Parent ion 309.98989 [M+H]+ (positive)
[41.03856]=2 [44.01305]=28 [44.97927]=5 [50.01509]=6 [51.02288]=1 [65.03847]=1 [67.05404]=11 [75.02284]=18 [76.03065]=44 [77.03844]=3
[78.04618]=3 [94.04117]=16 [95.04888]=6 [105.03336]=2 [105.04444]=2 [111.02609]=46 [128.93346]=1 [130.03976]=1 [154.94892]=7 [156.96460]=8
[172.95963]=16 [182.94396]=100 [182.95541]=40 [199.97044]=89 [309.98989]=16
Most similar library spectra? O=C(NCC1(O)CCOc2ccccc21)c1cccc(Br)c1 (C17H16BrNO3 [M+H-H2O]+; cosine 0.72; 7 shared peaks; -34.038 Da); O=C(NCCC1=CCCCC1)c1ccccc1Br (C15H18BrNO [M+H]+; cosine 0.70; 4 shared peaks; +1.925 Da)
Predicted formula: C13H12BrNOS
Give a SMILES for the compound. c1ccc(CCNC(=O)c2ccccc2Br)s1
Which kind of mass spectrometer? Orbitrap ID-X, MSn scans merged into one pseudo-MS2
CE: merged NCE 15/20/40/60
